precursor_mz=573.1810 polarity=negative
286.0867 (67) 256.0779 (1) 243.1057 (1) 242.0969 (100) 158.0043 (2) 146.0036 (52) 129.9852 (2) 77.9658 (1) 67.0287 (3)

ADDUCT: [2M-H]-
NEUTRAL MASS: 287.0940
FORMULA: C11H17N3O4S
SMILES: C1CN(S(=O)(=O)c2c[nH]cn2)CC1(C(=O)O)C(C)C
NAME: 1-(1H-imidazole-4-sulfonyl)-3-(propan-2-yl)pyrrolidine-3-carboxylic acid
INSTRUMENT: Bruker timsTOF Pro 2
COLLISION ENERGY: 60 eV
CCS: 222.5
